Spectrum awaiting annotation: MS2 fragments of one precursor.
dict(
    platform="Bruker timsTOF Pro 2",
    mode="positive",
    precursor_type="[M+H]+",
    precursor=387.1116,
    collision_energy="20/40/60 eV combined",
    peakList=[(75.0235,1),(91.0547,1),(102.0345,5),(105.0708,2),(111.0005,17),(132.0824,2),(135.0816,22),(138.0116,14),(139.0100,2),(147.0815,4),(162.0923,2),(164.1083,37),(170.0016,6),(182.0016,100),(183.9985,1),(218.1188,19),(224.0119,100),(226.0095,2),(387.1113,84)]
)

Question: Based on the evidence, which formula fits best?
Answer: C20H19ClN2O4
Question: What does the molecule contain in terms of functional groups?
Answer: amide; methoxy; benzene ring; aryl chloride
Question: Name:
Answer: 6-chloro-3-[3-(7-methoxy-1,2,3,4-tetrahydroisoquinolin-2-yl)-3-oxopropyl]-2,3-dihydro-1,3-benzoxazol-2-one
Question: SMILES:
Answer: COc1ccc2c(c1)CN(C(=O)CCn1c(=O)oc3cc(Cl)ccc31)CC2
